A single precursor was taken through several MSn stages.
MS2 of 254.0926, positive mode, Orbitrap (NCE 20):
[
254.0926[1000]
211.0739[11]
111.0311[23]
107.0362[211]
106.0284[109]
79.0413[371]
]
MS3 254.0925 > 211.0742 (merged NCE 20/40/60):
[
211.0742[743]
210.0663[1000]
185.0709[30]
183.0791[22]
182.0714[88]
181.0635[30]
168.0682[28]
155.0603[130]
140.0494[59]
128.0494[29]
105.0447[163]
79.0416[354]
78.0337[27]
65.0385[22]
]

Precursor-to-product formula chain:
C14H12N3O2+ -(C2H3O)-> C12H9N3O+
adduct: [M+H]+
formula: C14H11N3O2
smiles: COc1ccccc1-c1noc(-c2ccncc2)n1
